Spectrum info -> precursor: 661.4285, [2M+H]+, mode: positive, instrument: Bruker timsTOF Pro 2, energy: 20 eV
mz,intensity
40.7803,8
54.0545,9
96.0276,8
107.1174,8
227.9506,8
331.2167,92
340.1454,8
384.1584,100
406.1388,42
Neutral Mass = 330.2119
Formula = C17H28F2N2O2
